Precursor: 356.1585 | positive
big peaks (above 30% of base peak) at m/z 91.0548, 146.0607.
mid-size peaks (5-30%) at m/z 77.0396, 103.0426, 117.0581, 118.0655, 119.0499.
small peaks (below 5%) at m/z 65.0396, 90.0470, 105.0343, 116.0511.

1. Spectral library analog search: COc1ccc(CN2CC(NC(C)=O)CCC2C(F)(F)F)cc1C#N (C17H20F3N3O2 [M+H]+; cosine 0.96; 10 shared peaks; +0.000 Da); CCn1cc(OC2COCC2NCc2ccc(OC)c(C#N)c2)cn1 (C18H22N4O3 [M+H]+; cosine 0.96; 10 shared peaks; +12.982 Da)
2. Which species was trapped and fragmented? [M+H]+
3. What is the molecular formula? C17H20F3N3O2
4. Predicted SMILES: COc1ccc(CNC2CCC(C(F)(F)F)N(C(C)=O)C2)cc1C#N
5. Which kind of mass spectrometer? Bruker timsTOF Pro 2
6. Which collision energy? 60 eV
7. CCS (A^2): 187.3
